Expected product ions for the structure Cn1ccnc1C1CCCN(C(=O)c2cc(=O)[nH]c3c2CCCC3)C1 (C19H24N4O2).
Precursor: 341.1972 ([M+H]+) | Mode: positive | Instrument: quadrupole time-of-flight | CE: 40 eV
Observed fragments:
120.081;0.17 (C8H10N+)
130.066;0.05 (C9H8N+)
148.076;0.29 (C9H10NO+)
149.108;0.10 (C9H13N2+)
164.119;0.04 (C9H14N3+)
166.135;0.14 (C9H16N3+)
176.071;1.00 (C10H10NO2+)
341.199;0.59 (C19H25N4O2+)
Collision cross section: 184.7
